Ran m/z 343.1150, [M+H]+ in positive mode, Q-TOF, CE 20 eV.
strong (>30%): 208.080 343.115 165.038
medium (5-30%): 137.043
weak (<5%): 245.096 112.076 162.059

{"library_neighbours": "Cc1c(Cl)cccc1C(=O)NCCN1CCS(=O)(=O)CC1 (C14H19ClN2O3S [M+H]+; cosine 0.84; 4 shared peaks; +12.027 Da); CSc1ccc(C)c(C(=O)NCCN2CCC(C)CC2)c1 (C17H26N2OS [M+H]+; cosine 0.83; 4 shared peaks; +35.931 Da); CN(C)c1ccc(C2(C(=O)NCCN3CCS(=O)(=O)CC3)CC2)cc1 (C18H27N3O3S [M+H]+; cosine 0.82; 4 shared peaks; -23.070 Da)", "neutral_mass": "342.1072", "formula": "C15H22N2O3S2", "fragments": "245.096 C10H17N2O3S+; 208.080 C11H14NOS+; 165.038 C9H9OS+; 137.043 C8H9S+", "smiles": "Cc1ccc(C2CC2C(=O)NCCN2CCS(=O)(=O)CC2)s1", "name": "N-[2-(1,1-dioxo-1lambda6-thiomorpholin-4-yl)ethyl]-2-(5-methylthiophen-2-yl)cyclopropane-1-carboxamide"}
